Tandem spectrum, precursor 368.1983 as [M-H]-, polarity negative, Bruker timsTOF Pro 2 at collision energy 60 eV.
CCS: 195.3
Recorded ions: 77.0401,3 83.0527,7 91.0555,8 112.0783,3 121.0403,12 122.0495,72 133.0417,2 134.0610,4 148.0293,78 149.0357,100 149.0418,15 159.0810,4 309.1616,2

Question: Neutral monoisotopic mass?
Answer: 369.2052
Question: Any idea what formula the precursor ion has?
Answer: C21H26N3O3-
Question: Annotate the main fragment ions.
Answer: 159.0810 C11H11O-, 149.0357 C7H5N2O2-, 148.0293 C7H4N2O2-, 134.0610 C8H8NO-, 122.0495 C6H6N2O-, 121.0403 C6H5N2O-, 91.0555 C7H7-, 83.0527 C5H7O-
Question: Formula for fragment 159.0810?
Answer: C11H11O-
Question: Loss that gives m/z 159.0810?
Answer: C10H15N3O2
Question: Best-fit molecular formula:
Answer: C21H27N3O3
Question: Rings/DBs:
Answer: 10
Question: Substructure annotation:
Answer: alcohol, methoxy, urea, benzene ring, pyridine, piperidine
Question: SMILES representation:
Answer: COc1ccc(NC(=O)N2CCCC(CO)(Cc3ccccc3)C2)c(C)n1
